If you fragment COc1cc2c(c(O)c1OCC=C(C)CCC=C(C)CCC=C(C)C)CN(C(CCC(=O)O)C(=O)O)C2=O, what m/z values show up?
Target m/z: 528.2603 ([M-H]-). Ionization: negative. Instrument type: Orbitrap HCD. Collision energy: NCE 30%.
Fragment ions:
+++, >30%: [220.061	235.084	279.073]
++, 5-30%: [192.030	207.053	239.079	249.063	267.073]
